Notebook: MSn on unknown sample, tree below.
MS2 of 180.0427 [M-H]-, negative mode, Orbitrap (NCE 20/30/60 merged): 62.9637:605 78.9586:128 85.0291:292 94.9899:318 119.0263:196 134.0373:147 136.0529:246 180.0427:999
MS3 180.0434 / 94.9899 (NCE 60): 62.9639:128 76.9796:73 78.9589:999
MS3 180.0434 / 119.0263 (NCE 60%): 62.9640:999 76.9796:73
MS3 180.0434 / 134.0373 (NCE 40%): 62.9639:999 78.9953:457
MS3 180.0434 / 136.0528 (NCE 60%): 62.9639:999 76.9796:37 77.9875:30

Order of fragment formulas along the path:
C5H11NO4P-, minus CH3NO2 gives C4H8O2P-
C5H11NO4P-, minus CH2O2 gives C4H9NO2P-
C5H11NO4P-, minus CO2 gives C4H11NO2P-
{"formula": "C5H12NO4P", "class": "Amino acids, peptides, and analogues", "smiles": "OP(C)(=O)CCC(N)C(=O)O", "name": "Phosphinothricin"}
